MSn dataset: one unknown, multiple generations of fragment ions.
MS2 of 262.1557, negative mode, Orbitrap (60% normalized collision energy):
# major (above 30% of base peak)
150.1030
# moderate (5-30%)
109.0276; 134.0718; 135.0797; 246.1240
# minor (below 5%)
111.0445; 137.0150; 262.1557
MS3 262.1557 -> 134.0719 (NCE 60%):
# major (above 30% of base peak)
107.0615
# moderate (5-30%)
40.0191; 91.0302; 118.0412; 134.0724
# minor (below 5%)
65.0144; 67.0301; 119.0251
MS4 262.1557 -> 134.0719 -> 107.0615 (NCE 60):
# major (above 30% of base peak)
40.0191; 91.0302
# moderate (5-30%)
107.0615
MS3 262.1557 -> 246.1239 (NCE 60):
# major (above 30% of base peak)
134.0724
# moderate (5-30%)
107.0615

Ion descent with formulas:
C14H20N3O2- -(C7H12O2)-> C7H8N3- -(CHN)-> C6H7N2-
C14H20N3O2- -(CH4)-> C13H16N3O2-
Adduct	[M-H]-
Formula	C14H21N3O2
Smiles	CC(C)(C)c1ncc(NC(=O)C2CCOCC2)cn1
